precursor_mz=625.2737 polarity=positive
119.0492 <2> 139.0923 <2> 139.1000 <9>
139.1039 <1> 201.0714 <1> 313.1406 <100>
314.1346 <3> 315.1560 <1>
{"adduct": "[2M+H]+", "formula": "C15H16N6O2", "smiles": "Cc1ccc(-c2cc(C(=O)N3CCn4c(C)nnc4C3)[nH]n2)o1", "name": "5-{3-methyl-5H,6H,7H,8H-[1,2,4]triazolo[4,3-a]pyrazine-7-carbonyl}-3-(5-methylfuran-2-yl)-1H-pyrazole", "instrument": "Bruker timsTOF Pro 2", "collision_energy": "40 eV", "ccs": "255.7"}
